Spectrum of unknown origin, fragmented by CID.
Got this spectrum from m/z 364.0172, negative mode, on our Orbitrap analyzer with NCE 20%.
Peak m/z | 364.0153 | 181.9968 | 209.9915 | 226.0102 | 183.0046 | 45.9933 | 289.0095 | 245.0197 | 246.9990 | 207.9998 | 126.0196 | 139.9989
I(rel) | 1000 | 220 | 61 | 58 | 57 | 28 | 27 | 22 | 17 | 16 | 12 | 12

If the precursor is [M-H]-, then M = 364.0172 + 1.0073 = 365.0245 Da.
Exam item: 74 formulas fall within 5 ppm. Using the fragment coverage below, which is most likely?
C12H7N5O9 +0.3 ppm, 100%
C10H9F2N5O6S +0.9 ppm, 100%
C9H7F3N7O4P -1.2 ppm, 100%
Equal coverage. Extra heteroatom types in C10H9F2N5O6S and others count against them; C12H7N5O9 stands (+0.3 ppm, RDBE 12).
Product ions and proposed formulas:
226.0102 C7H4N3O6-, loss of C5H2N2O3
183.0046 C6H3N2O5-, loss of C6H3N3O4
181.9968 C6H2N2O5-, loss of C6H4N3O4
Matched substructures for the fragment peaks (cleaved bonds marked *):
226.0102 *NC(=O)c1cc([N+](=O)[O-])cc([N+](=O)[O-])c1O
183.0046 *c1cc([N+](=O)[O-])cc([N+](=O)[O-])c1O
181.9968 *c1cc([N+](=O)[O-])cc([N+](=O)[O-])c1O
Which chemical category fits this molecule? Nitrophenols
The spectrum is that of Nifursol, C12H7N5O9, SMILES Oc1c(C(=O)NN=Cc2ccc([N+](=O)[O-])o2)cc([N+](=O)[O-])cc1[N+](=O)[O-].
Stereo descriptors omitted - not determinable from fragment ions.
